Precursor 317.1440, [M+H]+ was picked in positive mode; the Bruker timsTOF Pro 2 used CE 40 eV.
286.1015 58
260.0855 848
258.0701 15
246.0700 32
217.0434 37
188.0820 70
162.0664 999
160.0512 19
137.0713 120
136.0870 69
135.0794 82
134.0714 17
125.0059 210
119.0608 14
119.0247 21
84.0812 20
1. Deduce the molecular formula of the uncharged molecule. C16H20N4OS
2. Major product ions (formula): 286.1015 C15H16N3OS+, 260.0855 C13H14N3OS+, 246.0700 C12H12N3OS+, 217.0434 C11H9N2OS+, 188.0820 C10H10N3O+, 162.0664 C8H8N3O+, 136.0870 C7H10N3+, 125.0059 C6H5OS+
3. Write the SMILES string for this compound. Cc1csc(C(=O)Nc2ccc(N3CCN(C)CC3)nc2)c1
